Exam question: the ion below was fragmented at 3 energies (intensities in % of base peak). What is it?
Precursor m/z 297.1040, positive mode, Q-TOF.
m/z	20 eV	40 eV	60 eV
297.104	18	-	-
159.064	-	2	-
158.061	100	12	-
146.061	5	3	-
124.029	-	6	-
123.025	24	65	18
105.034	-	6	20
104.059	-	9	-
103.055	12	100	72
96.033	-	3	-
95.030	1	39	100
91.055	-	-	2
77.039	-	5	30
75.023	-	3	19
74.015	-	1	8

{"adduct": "[M+H]+", "fragments": "123.025 C7H4FO+; 95.030 C6H4F+; 77.039 C6H5+; 75.023 C6H3+", "formula": "C17H13FN2O2", "smiles": "O=C(NCc1ncc(-c2ccccc2)o1)c1cccc(F)c1"}
